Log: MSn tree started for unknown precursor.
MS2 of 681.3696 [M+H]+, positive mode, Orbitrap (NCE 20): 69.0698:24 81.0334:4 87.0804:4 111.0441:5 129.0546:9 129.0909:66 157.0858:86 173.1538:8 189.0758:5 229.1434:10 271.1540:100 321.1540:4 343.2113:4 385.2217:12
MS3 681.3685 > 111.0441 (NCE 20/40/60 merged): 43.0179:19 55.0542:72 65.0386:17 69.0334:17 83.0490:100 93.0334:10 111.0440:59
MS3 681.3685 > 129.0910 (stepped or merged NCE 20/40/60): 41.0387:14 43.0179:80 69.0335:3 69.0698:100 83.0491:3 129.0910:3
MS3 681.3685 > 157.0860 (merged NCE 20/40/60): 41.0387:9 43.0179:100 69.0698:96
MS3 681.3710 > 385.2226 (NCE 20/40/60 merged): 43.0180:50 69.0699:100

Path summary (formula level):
C32H57O15+ -(C26H50O13)-> C6H7O2+
C32H57O15+ -(C25H44O13)-> C7H13O2+
C32H57O15+ -(C24H44O12)-> C8H13O3+
C32H57O15+ -(C12H24O8)-> C20H33O7+
MolecularFormula: C32H56O15. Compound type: Depsipeptides. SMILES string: C(C)(CC)C(OC(=O)C(OC(=O)C(OC(=O)C(OC(C)=O)C(C)CC)C(C)CC)C(C)CC)C(=O)OCC(O)C(O)C(O)C(O)CO.
